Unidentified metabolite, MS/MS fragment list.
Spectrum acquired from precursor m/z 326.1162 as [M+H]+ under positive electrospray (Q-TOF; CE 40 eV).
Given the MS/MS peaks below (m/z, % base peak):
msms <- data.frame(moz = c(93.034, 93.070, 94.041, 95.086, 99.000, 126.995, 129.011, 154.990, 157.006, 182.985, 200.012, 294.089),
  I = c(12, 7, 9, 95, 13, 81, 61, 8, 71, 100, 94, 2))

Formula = C16H20ClNO4
Name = 7-chloro-N-[1-(2-methoxyethyl)cyclopentyl]-1,3-dioxaindane-5-carboxamide
Smiles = COCCC1(NC(=O)c2cc(Cl)c3c(c2)OCO3)CCCC1
